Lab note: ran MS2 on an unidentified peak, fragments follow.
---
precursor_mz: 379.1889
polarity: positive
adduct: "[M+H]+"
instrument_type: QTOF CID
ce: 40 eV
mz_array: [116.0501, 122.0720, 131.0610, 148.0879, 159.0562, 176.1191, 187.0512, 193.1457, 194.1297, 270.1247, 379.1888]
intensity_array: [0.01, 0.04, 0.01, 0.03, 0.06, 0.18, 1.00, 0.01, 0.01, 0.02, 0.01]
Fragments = 187.0512 C10H7N2O2+; 176.1191 C10H14N3+; 159.0562 C9H7N2O+
Formula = C20H22N6O2
Groups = amide; aniline nitrogen; benzene ring; piperidine; imidazole
Smiles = C1CCN(c2ccc(C)nn2)CC1NC(=O)c1ccc(-n2cc[nH]c2=O)cc1
